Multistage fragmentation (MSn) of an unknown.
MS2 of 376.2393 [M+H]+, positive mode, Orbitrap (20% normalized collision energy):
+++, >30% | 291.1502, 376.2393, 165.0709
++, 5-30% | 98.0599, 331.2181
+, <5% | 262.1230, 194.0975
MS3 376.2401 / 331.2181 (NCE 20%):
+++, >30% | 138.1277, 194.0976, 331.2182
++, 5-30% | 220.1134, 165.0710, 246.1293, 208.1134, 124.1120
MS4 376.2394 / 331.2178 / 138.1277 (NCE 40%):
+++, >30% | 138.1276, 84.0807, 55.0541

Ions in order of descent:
C21H31FN3O2+, minus CH3NO gives C20H28FN2O+, minus C11H12FNO gives C9H16N+
1. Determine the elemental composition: C21H30FN3O2
2. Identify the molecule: Pipamperone
3. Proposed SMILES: NC(=O)C1(N2CCCCC2)CCN(CCCC(=O)c2ccc(F)cc2)CC1
